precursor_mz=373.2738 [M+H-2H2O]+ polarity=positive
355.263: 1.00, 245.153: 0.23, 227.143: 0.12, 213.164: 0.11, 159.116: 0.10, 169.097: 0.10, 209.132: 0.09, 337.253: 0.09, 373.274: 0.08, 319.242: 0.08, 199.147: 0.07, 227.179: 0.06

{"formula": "C24H40O5", "precursor_ion": "C24H37O3+", "fragments": "355.263 C24H35O2+; 337.253 C24H33O+; 245.153 C16H21O2+; 227.179 C17H23+; 227.143 C16H19O+; 213.164 C16H21+; 199.147 C15H19+; 159.116 C12H15+", "class": "Bile acids, alcohols and derivatives", "np_class": "Terpenoids; Steroids", "smiles": "CC(CCC(=O)O)C1CCC2C3C(O)CC4CC(O)CCC4(C)C3CC(O)C12C", "reported_from": "Homo sapiens, Caenorhabditis elegans", "instrument": "Orbitrap ID-X", "collision_energy": "NCE 20"}
